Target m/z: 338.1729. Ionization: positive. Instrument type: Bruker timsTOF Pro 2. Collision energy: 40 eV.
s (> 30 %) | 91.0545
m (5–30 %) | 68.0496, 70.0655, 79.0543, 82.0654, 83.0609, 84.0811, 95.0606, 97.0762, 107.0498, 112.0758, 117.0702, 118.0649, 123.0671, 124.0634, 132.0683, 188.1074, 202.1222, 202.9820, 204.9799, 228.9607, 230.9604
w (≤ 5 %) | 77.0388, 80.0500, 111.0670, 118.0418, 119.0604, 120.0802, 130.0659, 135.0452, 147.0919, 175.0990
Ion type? [M+H]+
Parent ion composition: C17H20N7O+
m/z 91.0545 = C7H7+
The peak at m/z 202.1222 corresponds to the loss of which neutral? C4H4N6
Which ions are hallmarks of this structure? 91.0545 = benzyl/tropylium; 70.0655 = pyrrolinium (proline/pyrrolidine immonium)
Formula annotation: C17H19N7O
Functional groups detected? amide; benzene ring; pyrrolidine
Which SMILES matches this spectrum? O=C(Cc1ccccc1)N1CCC(CNc2ccc3nnnn3n2)C1
